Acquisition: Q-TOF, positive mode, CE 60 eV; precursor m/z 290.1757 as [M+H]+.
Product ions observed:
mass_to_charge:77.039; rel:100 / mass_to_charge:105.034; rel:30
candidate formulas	C14H24FNO4 (-1.8 ppm), C17H23NO3 (+2.2 ppm), C12H23F4NO2 (+6.7 ppm); 11 CHNOPSFCl formulas within 10 ppm
formula	C17H23NO3
fragments	105.034 C7H5O+; 77.039 C6H5+
diagnostic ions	105.034 = benzoyl, 77.039 = phenyl
groups	ester, amide, benzene ring
smiles	O=C(OCC(=O)NC1CCCC(C)C1C)c1ccccc1
